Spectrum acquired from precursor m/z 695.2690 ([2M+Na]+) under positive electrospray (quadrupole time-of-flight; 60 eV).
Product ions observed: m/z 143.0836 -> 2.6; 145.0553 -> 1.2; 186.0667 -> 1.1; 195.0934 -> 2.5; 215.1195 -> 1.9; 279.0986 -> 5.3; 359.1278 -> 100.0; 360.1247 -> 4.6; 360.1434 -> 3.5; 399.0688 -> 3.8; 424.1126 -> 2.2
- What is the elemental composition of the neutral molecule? C19H17FN4O
- Annotated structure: Cc1c(C(=O)N2CCCc3cccc(F)c32)cnn1-c1ccccn1
